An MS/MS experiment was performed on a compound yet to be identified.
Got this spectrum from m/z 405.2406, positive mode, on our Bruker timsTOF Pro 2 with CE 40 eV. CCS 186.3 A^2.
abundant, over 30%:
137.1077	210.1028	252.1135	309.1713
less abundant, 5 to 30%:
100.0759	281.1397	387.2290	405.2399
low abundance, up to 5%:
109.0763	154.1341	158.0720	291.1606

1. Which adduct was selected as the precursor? [M+H]+
2. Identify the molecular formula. C23H28N6O
3. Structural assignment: Cc1cc(C)n(CCCNC(=O)CCc2c(C)nc3c4ccccc4nn3c2C)n1
